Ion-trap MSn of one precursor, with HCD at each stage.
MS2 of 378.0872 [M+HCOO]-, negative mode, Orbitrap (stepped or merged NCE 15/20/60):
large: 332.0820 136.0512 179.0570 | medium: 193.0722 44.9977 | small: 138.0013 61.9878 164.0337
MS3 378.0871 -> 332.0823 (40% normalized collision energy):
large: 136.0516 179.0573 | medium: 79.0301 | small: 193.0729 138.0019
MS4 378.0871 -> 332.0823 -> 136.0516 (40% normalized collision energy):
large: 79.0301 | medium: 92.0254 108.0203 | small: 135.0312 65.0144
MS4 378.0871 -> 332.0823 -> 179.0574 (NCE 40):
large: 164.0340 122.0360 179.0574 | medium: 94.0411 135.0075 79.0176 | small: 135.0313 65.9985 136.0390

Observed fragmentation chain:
C15H16N5O5S- -(CH2O2)-> C14H14N5O3S- -(C7H7NOS)-> C7H7N4O2-
formula: C14H15N5O3S
smiles: Cn1c(=O)c2c(ncn2CC(=O)NCc2ccsc2)n(C)c1=O
